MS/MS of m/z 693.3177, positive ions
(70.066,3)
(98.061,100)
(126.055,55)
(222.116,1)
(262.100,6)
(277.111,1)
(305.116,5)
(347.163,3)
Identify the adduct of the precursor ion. [2M+H]+. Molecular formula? C16H19FN6O2. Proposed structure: CC(C)n1nnnc1-c1ccc(NC(=O)CN2CCCC2=O)cc1F. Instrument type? Bruker timsTOF Pro 2. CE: 60 eV. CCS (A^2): 256.3.
